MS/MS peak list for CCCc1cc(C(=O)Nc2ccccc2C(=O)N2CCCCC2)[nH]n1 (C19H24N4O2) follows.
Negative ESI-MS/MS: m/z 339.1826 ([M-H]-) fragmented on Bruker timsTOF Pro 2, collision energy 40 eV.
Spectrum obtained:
strong (>30%): 81.046 [C4H5N2-] 109.077 [C6H9N2-] 339.183 [C19H23N4O2-]
medium (5-30%): 135.055 [C7H7N2O-] 169.041 [C10H5N2O-] 203.119 [C12H15N2O-] 212.095 [C13H12N2O-]
weak (<5%): 93.046 [C5H5N2-]
Collision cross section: 185.3
